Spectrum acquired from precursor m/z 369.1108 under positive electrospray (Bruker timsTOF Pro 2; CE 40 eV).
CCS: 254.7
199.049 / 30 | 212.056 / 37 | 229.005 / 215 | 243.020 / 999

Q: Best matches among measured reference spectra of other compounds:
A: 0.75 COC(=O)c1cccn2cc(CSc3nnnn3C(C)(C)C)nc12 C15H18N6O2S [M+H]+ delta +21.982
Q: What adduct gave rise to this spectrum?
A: [M+Na]+
Q: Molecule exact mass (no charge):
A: 346.1212
Q: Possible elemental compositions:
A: C15H18N6O2S (+1.1 ppm), C16H19N4O3P (+6.1 ppm), C15H20F6S (+7.5 ppm), C8H18F3N8O2P (-7.7 ppm); 87 CHNOPSFCl formulas within 10 ppm
Q: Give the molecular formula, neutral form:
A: C15H18N6O2S
Q: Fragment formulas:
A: 243.020 C10H8N2NaO2S+, 229.005 C9H6N2NaO2S+
Q: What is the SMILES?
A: COC(=O)c1cccn2cc(CSc3nnnn3CC(C)C)nc12
